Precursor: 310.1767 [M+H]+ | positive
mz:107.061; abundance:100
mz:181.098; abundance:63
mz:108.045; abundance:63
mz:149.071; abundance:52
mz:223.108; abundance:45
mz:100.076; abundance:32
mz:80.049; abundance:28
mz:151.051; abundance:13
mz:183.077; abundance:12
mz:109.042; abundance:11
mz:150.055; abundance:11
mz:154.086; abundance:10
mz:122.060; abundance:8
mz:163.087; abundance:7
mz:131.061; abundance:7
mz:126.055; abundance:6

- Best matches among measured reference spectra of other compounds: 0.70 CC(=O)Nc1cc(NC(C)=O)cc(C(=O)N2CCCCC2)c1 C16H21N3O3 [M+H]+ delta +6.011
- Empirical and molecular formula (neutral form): C15H23N3O4
- Neutral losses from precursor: C4H9NO (morpholine) to 223.108
- Structure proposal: Cc1onc(C2CC2)c1C(=O)NC(CO)CN1CCOCC1
- Instrument: Bruker timsTOF Pro 2
- Energy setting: 40 eV
- Collision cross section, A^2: 172.0
